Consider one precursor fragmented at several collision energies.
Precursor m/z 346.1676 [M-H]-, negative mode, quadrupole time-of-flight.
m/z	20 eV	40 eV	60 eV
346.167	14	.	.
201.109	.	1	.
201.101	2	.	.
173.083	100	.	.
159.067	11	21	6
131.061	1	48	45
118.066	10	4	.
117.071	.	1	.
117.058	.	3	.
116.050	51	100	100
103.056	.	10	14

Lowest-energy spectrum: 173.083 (C9H9N4-) on top. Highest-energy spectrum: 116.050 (C8H6N-) on top.
Label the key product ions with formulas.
173.083 C9H9N4-; 159.067 C8H7N4-; 118.066 C8H8N-; 116.050 C8H6N-; 103.056 C8H7-
Give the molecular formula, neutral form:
C20H21N5O
Suggested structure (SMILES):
Cc1ccc(-c2nnn(CC(=O)NCC3(c4ccccc4)CC3)n2)cc1
